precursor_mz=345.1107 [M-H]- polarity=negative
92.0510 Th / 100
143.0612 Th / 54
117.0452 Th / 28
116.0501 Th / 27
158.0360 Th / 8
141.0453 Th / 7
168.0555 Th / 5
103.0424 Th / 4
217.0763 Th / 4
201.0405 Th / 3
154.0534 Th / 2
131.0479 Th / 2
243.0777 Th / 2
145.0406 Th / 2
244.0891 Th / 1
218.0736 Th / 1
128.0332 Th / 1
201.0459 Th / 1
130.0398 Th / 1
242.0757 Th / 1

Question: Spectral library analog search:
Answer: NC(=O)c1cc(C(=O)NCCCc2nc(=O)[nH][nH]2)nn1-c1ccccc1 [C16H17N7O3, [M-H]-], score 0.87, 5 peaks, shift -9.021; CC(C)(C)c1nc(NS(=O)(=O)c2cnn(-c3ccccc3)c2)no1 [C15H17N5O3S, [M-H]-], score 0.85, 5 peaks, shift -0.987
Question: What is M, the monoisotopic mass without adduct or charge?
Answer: 346.1178
Question: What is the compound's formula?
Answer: C18H14N6O2
Question: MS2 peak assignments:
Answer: 201.0405 C9H5N4O2-, 168.0555 C10H6N3-, 158.0360 C8H4N3O-, 143.0612 C9H7N2-, 141.0453 C9H5N2-, 103.0424 C7H5N-, 92.0510 C6H6N-
Question: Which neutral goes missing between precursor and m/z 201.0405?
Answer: C9H8N2
Question: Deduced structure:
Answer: O=C(Nc1ccc(-c2n[nH]c(=O)[nH]2)cc1)c1ccn(-c2ccccc2)n1
Question: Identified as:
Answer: N-[4-(5-oxo-4,5-dihydro-1H-1,2,4-triazol-3-yl)phenyl]-1-phenyl-1H-pyrazole-3-carboxamide
Question: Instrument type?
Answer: Bruker timsTOF Pro 2
Question: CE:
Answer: 60 eV
Question: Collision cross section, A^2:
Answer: 197.2
